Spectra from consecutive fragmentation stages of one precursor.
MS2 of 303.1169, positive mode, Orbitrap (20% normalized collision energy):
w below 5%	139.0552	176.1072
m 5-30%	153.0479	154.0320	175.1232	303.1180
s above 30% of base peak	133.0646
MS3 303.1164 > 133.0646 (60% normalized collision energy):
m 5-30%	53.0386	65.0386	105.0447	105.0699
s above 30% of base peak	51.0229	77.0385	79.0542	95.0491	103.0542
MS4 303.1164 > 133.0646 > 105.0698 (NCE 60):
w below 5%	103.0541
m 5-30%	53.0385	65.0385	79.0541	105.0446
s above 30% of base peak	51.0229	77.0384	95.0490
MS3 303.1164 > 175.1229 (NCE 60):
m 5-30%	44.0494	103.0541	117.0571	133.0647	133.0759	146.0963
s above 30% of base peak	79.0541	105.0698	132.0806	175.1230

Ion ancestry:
C16H19N2O2S+ -(C7H10N2OS)-> C9H9O+ -(CO)-> C8H9+
C16H19N2O2S+ -(C5H4O2S)-> C11H15N2+
1. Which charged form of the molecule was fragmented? [M+H]+
2. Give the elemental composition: C16H18N2O2S
3. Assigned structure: Cc1ccc(C(=O)NCCNC(=O)c2cccs2)cc1C
